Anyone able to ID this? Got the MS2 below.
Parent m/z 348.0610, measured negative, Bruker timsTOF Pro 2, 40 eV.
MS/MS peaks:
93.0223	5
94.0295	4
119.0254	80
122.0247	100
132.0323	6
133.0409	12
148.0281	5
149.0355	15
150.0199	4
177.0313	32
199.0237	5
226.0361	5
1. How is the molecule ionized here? [M-H]-
2. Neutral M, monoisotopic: 349.0674
3. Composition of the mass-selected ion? C16H9F3N3O3-
4. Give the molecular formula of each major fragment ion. 226.0361 C10H5F3N2O-; 122.0247 C6H4NO2-; 119.0254 C6H3N2O-; 94.0295 C5H4NO-; 93.0223 C5H3NO-
5. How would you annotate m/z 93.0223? C5H3NO-
6. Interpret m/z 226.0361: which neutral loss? C6H4NO2
7. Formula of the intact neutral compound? C16H10F3N3O3
8. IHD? 12
9. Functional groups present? amide; benzene ring; pyridine; trifluoromethyl
10. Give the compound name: 2-oxo-N-{3-[4-(trifluoromethyl)phenyl]-1,2-oxazol-5-yl}-1,2-dihydropyridine-4-carboxamide
11. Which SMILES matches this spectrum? O=C(Nc1cc(-c2ccc(C(F)(F)F)cc2)no1)c1cc[nH]c(=O)c1
